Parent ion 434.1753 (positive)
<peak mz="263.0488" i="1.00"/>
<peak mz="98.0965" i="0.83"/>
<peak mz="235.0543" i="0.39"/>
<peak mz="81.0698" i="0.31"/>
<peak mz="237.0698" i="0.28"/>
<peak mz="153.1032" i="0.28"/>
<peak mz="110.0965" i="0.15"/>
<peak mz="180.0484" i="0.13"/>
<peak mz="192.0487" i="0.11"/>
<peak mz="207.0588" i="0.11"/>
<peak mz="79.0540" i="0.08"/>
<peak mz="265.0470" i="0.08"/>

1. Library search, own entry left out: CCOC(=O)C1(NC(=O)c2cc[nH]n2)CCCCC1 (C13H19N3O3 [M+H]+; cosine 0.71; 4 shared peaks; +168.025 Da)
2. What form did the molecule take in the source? [M+H]+
3. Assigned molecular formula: C21H27N3O5S
4. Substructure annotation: ester; amide; imide; urea; thiophene
5. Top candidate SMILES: C1CCc2c(sc(NC(=O)CN3C(=O)NC4(CCCCC4)C3=O)c2C(=O)OCC)C1
6. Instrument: Bruker timsTOF Pro 2
7. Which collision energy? 60 eV
8. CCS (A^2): 211.7
